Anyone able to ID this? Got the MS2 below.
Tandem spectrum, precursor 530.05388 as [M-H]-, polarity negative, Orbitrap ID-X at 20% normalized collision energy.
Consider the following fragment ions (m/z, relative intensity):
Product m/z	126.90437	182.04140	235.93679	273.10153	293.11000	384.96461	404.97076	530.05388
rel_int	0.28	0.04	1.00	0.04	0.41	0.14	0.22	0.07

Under [M-H]-, neutral M equals 530.05388 + 1.0073 = 531.0612 Da.
The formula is C21H21F3IN3O2 (-3.6 ppm, RDBE 11).
Which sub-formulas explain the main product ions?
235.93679 C6H4FIN-, loss of C15H16F2N2O2
126.90437 I-, loss of C21H20F3N3O2; iodide
Bond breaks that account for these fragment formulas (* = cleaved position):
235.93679 *Nc1ccc(I)cc1F
Which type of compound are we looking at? Benzenoids > Benzene and substituted derivatives > Benzoic acids and derivatives
The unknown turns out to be Cobimetinib; its formula is C21H21F3IN3O2 and its SMILES is O=C(c1ccc(F)c(F)c1Nc1ccc(I)cc1F)N1CC(O)(C2CCCCN2)C1.
